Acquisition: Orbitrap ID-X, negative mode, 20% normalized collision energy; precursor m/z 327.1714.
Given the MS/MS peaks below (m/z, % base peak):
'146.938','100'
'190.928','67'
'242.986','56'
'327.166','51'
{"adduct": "[M-H]-", "neutral_mass": "328.1787", "formula": "C19H24N2O3"}
